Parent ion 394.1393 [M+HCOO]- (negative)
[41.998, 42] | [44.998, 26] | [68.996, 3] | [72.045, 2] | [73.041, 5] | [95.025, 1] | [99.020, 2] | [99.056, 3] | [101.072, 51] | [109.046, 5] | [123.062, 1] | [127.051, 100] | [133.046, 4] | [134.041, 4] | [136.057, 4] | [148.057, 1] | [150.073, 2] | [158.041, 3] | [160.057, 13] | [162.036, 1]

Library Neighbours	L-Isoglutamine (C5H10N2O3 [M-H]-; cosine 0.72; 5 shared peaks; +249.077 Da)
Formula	C15H19F4N3O2
Diagnostic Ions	41.998 = cyanate
Smiles	CCNC(=O)CNC(=O)C(NCC(F)(F)F)c1ccc(F)cc1C
Instrument	Orbitrap ID-X
Collision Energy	NCE 60%
